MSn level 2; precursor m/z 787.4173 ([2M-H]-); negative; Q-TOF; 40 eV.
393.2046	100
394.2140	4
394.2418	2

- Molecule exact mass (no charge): 394.2117
- Suggest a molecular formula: C21H26N6O2
- Annotated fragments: 393.2046 C21H25N6O2-
